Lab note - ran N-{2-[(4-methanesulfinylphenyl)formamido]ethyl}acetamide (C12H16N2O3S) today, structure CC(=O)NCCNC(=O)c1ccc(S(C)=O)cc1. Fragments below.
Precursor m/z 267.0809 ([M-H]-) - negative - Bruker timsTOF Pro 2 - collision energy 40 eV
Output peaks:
76.033[3%]
123.999[100%]
138.015[24%]
148.041[76%]
151.993[6%]
152.019[4%]
180.013[51%]
181.023[7%]
210.048[12%]
252.055[2%]
Collision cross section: 166.5
